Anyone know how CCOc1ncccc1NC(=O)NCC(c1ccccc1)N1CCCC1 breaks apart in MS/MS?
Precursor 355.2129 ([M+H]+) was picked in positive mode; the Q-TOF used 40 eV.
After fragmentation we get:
72.0812 <43> [C4H10N+] | 77.0388 <20> [C6H5+] | 93.0452 <73> [C5H5N2+] | 93.0708 <29> [C7H9+] | 103.0551 <105> [C8H7+] | 110.0481 <29> [C5H6N2O+] | 111.0561 <688> [C5H7N2O+] | 120.0816 <1000> [C8H10N+] | 128.0501 <21> [C9H6N+] | 137.0355 <237> [C6H5N2O2+] | 139.0875 <216> [C7H11N2O+] | 165.0665 <48> [C8H9N2O2+] | 174.1284 <29> [C12H16N+]
Collision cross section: 188.3
